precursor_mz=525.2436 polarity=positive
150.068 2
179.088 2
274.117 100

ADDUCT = [2M+Na]+
FORMULA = C12H17N3O3
FRAGMENTS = 274.117 C12H17N3NaO3+
SMILES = COC(=O)CC(NC(=O)c1cn[nH]c1C)C1CC1
NAME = methyl 3-cyclopropyl-3-[(5-methyl-1H-pyrazol-4-yl)formamido]propanoate
INSTRUMENT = Bruker timsTOF Pro 2
COLLISION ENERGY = 20/40/60 eV combined
CCS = 225.2
